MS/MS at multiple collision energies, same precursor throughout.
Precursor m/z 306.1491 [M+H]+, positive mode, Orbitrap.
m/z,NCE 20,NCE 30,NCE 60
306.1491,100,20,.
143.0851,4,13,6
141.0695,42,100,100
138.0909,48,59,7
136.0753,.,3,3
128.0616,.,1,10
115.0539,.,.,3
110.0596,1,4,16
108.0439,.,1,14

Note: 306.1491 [C20H20NO2+] is the top peak at low CE, replaced by 141.0695 [C11H9+] once the energy is high.
Question: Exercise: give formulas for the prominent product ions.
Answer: 143.0851 C11H11+, 141.0695 C11H9+, 138.0909 C8H12NO+, 110.0596 C6H8NO+, 108.0439 C6H6NO+
Question: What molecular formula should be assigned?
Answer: C20H19NO2
Question: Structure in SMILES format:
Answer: CCOc1ccc(NC(=O)Cc2cccc3ccccc23)cc1
